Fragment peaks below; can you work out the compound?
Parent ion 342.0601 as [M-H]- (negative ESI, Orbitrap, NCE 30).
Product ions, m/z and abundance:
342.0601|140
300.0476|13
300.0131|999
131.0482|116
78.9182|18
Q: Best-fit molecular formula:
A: C17H18BrN3
Q: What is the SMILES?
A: CC(C)n1c(NCc2ccc(Br)cc2)nc2ccccc21
Q: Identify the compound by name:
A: N-[(4-BROMOPHENYL)METHYL]-1-(PROPAN-2-YL)-1H-1,3-BENZODIAZOL-2-AMINE
